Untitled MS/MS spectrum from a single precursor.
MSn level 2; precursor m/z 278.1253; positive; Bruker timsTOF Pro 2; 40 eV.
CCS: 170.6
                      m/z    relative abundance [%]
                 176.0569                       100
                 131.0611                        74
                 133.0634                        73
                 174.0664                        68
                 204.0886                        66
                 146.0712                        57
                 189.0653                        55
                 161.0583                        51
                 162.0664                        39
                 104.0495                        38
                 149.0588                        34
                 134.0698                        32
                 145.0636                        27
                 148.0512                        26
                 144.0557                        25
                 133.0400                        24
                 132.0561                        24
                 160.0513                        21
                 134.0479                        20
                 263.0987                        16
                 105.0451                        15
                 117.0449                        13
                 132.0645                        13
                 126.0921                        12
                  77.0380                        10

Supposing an [M+H]+ ion, M works out to 278.1253 - 1.0073 = 277.1180 Da.
10 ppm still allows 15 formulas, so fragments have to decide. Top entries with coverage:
C12H15N5O3 +1.9 ppm, 98%
C8H19F3N3O2P +4.8 ppm, 35%
C7H16ClN9O +5.0 ppm, 46%
C10H12FN9 -7.0 ppm, 92%
C12H15F4N3 -7.9 ppm, 69%
Going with C12H15N5O3 here - most fragments fit it, +1.9 ppm off, RDBE 8.
Interpretation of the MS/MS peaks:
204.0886 C9H10N5O+, loss of C3H6O2
176.0569 C7H6N5O+, loss of C5H10O2
161.0583 C10H9O2+, loss of C2H7N5O
160.0513 C8H6N3O+, loss of C4H10N2O2
149.0588 C9H9O2+, loss of C3H7N5O
104.0495 C7H6N+, loss of C5H10N4O3
77.0380 C6H5+, loss of C6H11N5O3; phenyl
Best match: CCOCC(=O)Nc1ccc(OC)c(-n2cnnn2)c1 [C12H15N5O3]
